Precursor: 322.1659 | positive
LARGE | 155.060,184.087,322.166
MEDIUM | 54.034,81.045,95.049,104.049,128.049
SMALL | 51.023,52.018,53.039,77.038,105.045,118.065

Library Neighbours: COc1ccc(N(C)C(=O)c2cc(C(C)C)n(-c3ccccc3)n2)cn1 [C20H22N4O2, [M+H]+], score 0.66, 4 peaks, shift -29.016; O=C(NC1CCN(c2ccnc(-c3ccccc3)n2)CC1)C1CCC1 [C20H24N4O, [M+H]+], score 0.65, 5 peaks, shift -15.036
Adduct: [M+H]+
Candidate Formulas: C18H19N5O (-1.0 ppm), C10H21ClFN9 (-1.9 ppm), C17H23NO5 (+3.1 ppm), C15H28FNOS2 (-3.1 ppm), C15H25F2NO2S (+3.8 ppm); 12 CHNOPSFCl formulas within 5 ppm
Formula: C18H19N5O
Diagnostic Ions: 77.038 = phenyl
Smiles: COC1(c2ccnn2C)CN(c2ccnc(-c3ccccc3)n2)C1
Instrument: Orbitrap ID-X, MSn scans merged into one pseudo-MS2
Collision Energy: NCE 20/40/45/60 merged
